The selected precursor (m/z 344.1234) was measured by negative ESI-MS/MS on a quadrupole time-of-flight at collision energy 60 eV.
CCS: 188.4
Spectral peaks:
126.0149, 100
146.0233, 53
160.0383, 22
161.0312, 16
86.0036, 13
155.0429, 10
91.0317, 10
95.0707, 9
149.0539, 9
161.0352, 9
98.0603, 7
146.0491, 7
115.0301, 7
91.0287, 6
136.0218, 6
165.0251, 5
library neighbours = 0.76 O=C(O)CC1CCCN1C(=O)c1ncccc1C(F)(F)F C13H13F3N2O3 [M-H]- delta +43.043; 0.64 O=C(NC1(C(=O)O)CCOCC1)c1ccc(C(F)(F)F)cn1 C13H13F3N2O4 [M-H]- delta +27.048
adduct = [M-H]-
candidate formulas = C15H18F3N3O3 (+1.9 ppm), C21H19N3S (+2.1 ppm), C16H25FNO2PS (-6.1 ppm), C17H25ClFNOS (-6.6 ppm); 67 CHNOPSFCl formulas within 10 ppm
formula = C15H18F3N3O3
precursor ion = C15H17F3N3O3-
rdbe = 7
smiles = O=C(CN1CCCCC(O)C1=O)NCc1cccc(C(F)(F)F)n1
